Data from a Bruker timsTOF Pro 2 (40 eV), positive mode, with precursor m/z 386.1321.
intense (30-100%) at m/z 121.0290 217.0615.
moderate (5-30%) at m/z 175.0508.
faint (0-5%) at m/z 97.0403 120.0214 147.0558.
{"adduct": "[M+H]+", "formula": "C20H17F2N3O3", "smiles": "Cc1nc(COc2ccccc2C(=O)N2CCCc3c(F)ccc(F)c32)no1"}
